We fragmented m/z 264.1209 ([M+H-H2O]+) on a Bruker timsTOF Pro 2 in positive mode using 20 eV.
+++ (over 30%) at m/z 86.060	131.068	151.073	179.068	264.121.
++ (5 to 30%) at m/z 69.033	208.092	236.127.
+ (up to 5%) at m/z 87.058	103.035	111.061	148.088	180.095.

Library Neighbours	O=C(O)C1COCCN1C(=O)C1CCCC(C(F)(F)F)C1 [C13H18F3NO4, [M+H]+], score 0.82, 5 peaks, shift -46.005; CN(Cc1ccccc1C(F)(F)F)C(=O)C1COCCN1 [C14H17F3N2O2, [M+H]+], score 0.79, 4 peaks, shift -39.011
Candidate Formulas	C12H18F3NO3 (+1.1 ppm), C9H20ClN5O3 (-4.5 ppm), C15H17F2NO2 (+5.2 ppm), C10H18ClF2N5 (+8.2 ppm), C11H24NO3PS (+9.7 ppm); 18 CHNOPSFCl formulas within 10 ppm
Formula	C12H18F3NO3
Fragments	236.127 C11H17F3NO+, 179.068 C8H10F3O+, 151.073 C7H10F3+, 131.068 C7H9F2+, 86.060 C4H8NO+, 69.033 C4H5O+
Groups	carboxylic acid, amide, trifluoromethyl
Smiles	CC(CNC(=O)C1CCCCC1C(F)(F)F)C(=O)O
